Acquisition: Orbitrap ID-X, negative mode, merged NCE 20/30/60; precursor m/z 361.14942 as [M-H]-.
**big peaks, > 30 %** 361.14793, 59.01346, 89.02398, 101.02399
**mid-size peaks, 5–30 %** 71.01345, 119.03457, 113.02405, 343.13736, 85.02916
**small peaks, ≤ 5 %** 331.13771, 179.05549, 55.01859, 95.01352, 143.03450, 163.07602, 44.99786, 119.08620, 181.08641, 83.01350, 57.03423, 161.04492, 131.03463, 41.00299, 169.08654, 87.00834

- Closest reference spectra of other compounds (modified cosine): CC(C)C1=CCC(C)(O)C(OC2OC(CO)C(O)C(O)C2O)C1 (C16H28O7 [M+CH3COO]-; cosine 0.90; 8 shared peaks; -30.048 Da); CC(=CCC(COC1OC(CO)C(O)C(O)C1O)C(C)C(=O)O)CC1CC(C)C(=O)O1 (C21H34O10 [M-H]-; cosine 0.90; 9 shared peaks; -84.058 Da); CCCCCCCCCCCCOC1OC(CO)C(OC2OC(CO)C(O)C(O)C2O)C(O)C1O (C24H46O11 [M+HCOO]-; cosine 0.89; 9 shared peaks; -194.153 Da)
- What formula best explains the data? C16H26O9
- Main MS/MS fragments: 343.13736 C16H23O8-; 119.03457 C4H7O4-; 113.02405 C5H5O3-; 101.02399 C4H5O3-; 89.02398 C3H5O3-; 85.02916 C4H5O2-; 71.01345 C3H3O2-; 59.01346 C2H3O2-
- Precursor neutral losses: H2O (water) to 343.13736
- Which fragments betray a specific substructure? 113.02405 = hexuronic-acid or hexose ring fragment; 59.01346 = acetate or sugar cross-ring ion
- What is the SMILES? CC1=C(COC2OC(CO)C(O)C(O)C2O)C(C(CO)C(=O)O)CC1
